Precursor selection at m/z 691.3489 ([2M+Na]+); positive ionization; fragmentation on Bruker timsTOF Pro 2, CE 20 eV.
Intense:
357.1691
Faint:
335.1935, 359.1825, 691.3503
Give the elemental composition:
C20H22N4O
